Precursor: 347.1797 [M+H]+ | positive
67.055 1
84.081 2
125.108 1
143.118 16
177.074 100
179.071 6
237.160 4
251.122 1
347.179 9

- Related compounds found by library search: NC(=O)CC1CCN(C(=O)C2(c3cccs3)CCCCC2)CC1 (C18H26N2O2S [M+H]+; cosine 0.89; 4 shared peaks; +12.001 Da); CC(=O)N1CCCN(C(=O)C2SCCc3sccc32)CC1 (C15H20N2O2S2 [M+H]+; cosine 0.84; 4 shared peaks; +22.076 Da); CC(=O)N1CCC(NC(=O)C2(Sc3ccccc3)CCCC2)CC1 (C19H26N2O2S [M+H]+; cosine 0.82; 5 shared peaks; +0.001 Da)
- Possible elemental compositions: C15H29ClF2O4 (+0.5 ppm), C17H31O3PS (-2.1 ppm), C19H26N2O2S (+2.7 ppm), C11H22N8O5 (+3.2 ppm); 55 CHNOPSFCl formulas within 10 ppm
- Top-ranked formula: C19H26N2O2S
- Which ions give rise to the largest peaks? 237.160 C13H21N2O2+, 177.074 C11H13S+, 143.118 C7H15N2O+
- The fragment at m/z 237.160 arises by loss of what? C6H6S
- Best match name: N-{1-[1-(phenylsulfanyl)cyclopentanecarbonyl]piperidin-4-yl}acetamide
- Can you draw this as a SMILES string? CC(=O)NC1CCN(C(=O)C2(Sc3ccccc3)CCCC2)CC1
- MS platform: Bruker timsTOF Pro 2
- Which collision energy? 20 eV
- CCS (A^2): 179.9
